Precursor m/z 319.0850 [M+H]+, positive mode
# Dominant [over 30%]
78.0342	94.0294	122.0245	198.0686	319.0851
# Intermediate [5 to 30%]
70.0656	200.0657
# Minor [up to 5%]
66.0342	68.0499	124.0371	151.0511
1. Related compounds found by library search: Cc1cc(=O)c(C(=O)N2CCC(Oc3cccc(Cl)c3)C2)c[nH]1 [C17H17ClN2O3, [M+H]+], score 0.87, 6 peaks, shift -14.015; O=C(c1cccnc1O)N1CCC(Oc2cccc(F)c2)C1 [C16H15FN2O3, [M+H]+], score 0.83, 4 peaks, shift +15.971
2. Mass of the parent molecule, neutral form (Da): 318.0771
3. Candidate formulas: C16H15ClN2O3 (+1.9 ppm), C12H8F2N8O (-3.7 ppm), C10H20Cl2N2O5 (+8.8 ppm); 75 CHNOPSFCl formulas within 10 ppm
4. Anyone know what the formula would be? C16H15ClN2O3
5. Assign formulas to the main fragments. 122.0245 C6H4NO2+; 94.0294 C5H4NO+; 78.0342 C5H4N+
6. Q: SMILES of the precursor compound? O=C(c1ccncc1O)N1CCC(Oc2cccc(Cl)c2)C1
7. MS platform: Bruker timsTOF Pro 2
8. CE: 20/40/60 eV combined
9. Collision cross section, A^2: 172.9
